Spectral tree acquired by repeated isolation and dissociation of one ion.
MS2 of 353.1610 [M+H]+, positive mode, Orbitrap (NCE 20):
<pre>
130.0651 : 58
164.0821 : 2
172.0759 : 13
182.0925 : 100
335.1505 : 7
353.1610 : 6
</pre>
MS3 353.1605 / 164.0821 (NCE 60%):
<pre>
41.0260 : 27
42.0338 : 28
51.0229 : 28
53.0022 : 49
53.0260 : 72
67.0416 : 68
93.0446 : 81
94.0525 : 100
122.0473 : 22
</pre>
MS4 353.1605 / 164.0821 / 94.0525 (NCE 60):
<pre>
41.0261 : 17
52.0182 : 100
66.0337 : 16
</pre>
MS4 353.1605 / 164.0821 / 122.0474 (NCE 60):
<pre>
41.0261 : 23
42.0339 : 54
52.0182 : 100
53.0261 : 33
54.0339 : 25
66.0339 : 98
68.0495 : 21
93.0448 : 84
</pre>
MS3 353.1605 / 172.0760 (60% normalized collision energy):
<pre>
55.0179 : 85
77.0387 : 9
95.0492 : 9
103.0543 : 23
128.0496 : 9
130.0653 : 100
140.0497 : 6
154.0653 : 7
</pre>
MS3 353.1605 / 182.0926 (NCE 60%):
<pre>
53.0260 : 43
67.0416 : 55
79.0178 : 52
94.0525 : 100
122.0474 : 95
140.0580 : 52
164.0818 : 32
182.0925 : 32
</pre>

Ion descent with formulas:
C19H21N4O3+, minus C11H11NO2 gives C8H10N3O+, minus C3H4NO gives C5H6N2+
C19H21N4O3+, minus C11H11NO2 gives C8H10N3O+, minus C2H4N gives C6H6N2O+
C19H21N4O3+, minus C8H11N3O2 gives C11H10NO+
C19H21N4O3+, minus C11H9NO gives C8H12N3O2+
formula: C19H20N4O3
smiles: c1ccc2[nH]cc(CCC(=O)N3Cc4cc(C(=O)O)nn4CC3C)c2c1
